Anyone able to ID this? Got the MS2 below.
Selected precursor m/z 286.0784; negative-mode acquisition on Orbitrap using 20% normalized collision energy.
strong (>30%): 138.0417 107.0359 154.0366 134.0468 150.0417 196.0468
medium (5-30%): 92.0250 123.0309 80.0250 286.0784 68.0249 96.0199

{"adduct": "[M-H]-", "formula": "C9H13N5O6", "smiles": "Nc1ncnc(NC2OC(CO)C(O)C2O)c1[N+](=O)[O-]", "name": "Clitocine", "main_family": "Tricholomataceae"}
